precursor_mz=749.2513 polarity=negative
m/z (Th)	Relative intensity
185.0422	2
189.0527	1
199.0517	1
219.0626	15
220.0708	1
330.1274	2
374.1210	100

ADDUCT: [2M-H]-
NEUTRAL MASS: 375.1282
FORMULA: C20H19F2NO4
PRECURSOR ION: C40H37F4N2O8-
GROUPS: carboxylic acid; amide; methoxy; benzene ring; piperidine; aryl fluoride
SMILES: c1(F)cc(-c2ccc(OC)cc2F)ccc1C(=O)N1CCC(C(=O)O)CC1
INSTRUMENT: Bruker timsTOF Pro 2
COLLISION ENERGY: 20/40/60 eV combined
CCS: 276.4
